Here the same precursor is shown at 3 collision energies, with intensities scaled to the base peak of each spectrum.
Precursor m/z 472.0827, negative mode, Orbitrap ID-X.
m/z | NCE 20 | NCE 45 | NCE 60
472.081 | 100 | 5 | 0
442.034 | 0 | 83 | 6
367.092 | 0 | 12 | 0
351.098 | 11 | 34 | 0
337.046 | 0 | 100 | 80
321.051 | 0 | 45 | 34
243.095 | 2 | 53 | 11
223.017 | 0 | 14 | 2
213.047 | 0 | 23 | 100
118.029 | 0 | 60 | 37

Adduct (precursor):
[M-H]-
What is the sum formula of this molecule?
C22H23N3O3S3
SMILES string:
CC(=O)NS(=O)(=O)c1ccc(N=c2ssc3c2-c2cc(C)ccc2N(C)C3(C)C)cc1
